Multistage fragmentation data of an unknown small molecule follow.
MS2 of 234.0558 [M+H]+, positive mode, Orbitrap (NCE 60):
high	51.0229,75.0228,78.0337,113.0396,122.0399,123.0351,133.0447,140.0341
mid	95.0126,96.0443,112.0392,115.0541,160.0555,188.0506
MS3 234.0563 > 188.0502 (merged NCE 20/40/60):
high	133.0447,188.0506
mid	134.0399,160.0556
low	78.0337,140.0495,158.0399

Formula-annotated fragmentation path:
C12H9FNO3+ -(CH2O2)-> C11H7FNO+
Formula: C12H8FNO3
Smiles: O=C(O)c1ccc(=O)n(-c2ccc(F)cc2)c1
